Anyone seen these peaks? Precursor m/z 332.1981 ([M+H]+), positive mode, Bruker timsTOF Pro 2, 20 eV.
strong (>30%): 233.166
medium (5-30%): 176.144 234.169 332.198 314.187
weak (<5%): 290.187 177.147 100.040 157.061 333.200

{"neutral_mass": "331.1896", "formula": "C18H25N3O3", "groups": "amide; benzene ring", "smiles": "C1(c2ccccc2)CCCN(C(=O)CNC(=O)CNC(C)=O)CC1"}
